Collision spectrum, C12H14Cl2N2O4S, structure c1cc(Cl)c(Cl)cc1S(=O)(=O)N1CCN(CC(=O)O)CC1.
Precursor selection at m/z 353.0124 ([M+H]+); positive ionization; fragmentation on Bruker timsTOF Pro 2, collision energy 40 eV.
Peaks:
70.066 3 C4H8N+
83.061 5 C4H7N2+
97.076 30 C5H9N2+
98.085 6 C5H10N2+
99.092 40 C5H11N2+
102.056 11 C4H8NO2+
144.961 3 C6H3Cl2+
307.007 100 C11H13Cl2N2O2S+
CCS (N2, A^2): 178.9
